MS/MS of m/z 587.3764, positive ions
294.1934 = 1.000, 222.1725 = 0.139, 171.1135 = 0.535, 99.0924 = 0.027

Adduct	[2M+H]+
Formula	C14H23N5O2
Groups	amide; alcohol; tertiary amine; piperazine
Smiles	CC(O)C(=O)N1CCN(Cc2nnc3n2CCCC3)CC1
Name	2-hydroxy-1-[4-({5H,6H,7H,8H-[1,2,4]triazolo[4,3-a]pyridin-3-yl}methyl)piperazin-1-yl]propan-1-one
Instrument	Bruker timsTOF Pro 2
Collision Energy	stepped 20/40/60 eV
Ccs	232.3
